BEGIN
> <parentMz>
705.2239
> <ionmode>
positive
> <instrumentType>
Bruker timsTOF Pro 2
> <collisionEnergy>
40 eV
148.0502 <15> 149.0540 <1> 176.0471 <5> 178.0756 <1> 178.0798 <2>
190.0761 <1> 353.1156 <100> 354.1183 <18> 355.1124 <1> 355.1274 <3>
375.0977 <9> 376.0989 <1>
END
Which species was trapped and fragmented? [2M+H]+
Empirical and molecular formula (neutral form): C17H13FN6O2
Precursor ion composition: C34H27F2N12O4+
Annotate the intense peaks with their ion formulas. 353.1156 C17H14FN6O2+; 148.0502 C7H6N3O+
Structure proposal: O=C(Cn1nc2ccccn2c1=O)Nc1ccc(-n2cccn2)c(F)c1
